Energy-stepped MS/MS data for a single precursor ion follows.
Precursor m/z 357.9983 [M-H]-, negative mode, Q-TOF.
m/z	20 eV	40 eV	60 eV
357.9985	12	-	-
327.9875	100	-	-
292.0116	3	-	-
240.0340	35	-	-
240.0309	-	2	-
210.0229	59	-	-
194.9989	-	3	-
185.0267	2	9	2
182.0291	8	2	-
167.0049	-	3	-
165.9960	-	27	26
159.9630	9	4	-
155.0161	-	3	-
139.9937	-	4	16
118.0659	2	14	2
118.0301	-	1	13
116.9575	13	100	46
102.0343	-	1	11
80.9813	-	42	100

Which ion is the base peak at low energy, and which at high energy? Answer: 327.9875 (C13H11ClNO3S2-) and 80.9813 (C4HS-), respectively.
Question: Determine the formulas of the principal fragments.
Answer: 327.9875 C13H11ClNO3S2-; 240.0340 C10H10NO4S-; 210.0229 C9H8NO3S-; 165.9960 C7H4NO2S-; 118.0659 C8H8N-; 116.9575 C4H2ClS-; 102.0343 C7H4N-; 80.9813 C4HS-
Question: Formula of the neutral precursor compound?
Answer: C14H14ClNO4S2
Question: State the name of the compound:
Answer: 5-chloro-N-{[4-(2-hydroxyethanesulfonyl)phenyl]methyl}thiophene-2-carboxamide
Question: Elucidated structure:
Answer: O=C(NCc1ccc(S(=O)(=O)CCO)cc1)c1ccc(Cl)s1
